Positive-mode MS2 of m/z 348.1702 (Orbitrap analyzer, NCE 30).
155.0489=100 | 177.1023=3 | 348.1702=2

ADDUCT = [M+H]+
CANDIDATE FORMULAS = C11H27F2N5OS2 (+1.2 ppm), C21H21N3O2 (-1.3 ppm), C13H23ClFN7O (-2.1 ppm), C15H27Cl2N5 (-4.1 ppm); 23 CHNOPSFCl formulas within 5 ppm
FORMULA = C21H21N3O2
RDBE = 13
SMILES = c12ccccc1cccc2C(=O)NCCCNC(=O)c1ccc(C)nc1
NAME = 6-methyl-N-{3-[(naphthalen-1-ylcarbonyl)amino]propyl}pyridine-3-carboxamide
